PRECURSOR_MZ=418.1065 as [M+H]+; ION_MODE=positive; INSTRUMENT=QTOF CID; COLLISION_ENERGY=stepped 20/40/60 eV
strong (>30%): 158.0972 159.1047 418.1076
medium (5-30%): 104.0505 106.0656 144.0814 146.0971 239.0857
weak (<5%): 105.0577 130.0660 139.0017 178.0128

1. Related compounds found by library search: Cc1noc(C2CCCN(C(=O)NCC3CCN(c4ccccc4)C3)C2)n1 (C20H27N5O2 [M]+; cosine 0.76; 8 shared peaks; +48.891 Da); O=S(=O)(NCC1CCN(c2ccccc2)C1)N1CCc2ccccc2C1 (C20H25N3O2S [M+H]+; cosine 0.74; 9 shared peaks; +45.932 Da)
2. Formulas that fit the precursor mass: C14H18Cl2FN9O (-0.8 ppm), C20H20FN3O2S2 (+2.7 ppm), C17H16ClF4N5O (+3.1 ppm), C17H18F3N3O4S (+5.3 ppm), C16H20ClF4NO5 (+6.3 ppm); 216 CHNOPSFCl formulas within 10 ppm
3. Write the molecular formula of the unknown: C20H20FN3O2S2
4. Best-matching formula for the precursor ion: C20H21FN3O2S2+
5. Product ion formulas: 178.0128 C9H5FNS+; 159.1047 C11H13N+; 106.0656 C7H8N+; 105.0577 C7H7N+
6. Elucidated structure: O=S(=O)(NCC1CCN(c2ccccc2)C1)c1csc(-c2ccc(F)cc2)n1
